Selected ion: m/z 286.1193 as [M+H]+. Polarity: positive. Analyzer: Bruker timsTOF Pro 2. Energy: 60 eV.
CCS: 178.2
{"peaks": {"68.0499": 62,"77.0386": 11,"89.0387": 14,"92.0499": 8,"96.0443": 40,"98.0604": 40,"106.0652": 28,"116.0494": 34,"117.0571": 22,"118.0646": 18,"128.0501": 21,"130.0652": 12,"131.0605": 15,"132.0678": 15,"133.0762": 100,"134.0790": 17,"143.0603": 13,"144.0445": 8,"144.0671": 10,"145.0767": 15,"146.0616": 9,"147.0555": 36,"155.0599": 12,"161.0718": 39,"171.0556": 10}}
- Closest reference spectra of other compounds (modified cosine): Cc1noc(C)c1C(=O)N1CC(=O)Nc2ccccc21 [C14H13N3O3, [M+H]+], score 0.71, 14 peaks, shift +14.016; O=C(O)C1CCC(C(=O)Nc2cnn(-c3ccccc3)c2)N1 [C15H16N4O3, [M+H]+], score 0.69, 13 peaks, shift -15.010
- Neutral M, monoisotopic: 285.1113
- Formula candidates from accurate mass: C15H15N3O3 (+2.4 ppm), C10H24ClN3S2 (+7.0 ppm), C10H21FNO5P (-7.4 ppm); 28 CHNOPSFCl formulas within 10 ppm
- Chemical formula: C15H15N3O3
- Major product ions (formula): 161.0718 C9H9N2O+, 147.0555 C8H7N2O+, 133.0762 C8H9N2+, 116.0494 C8H6N+, 106.0652 C7H8N+, 98.0604 C5H8NO+, 96.0443 C5H6NO+, 68.0499 C4H6N+
- What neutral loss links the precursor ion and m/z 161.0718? C6H7NO2
- SMILES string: Cc1nc(C)c(C(=O)Nc2ccc3c(c2)CCC(=O)N3)o1
